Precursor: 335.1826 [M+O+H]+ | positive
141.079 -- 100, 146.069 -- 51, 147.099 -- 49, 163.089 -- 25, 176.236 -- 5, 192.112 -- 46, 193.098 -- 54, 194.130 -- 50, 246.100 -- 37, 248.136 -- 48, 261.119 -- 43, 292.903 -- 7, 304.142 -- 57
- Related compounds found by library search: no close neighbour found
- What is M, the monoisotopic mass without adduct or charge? 318.1804
- State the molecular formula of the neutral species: C15H22N6O2
- Groups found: amide, pyrazole
- Assigned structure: CCn1cc(C2OCCCC2NC(=O)C(C)n2cncn2)cn1
- Which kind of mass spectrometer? Bruker timsTOF Pro 2
- Collision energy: stepped 20/40/60 eV
- CCS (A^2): 183.9
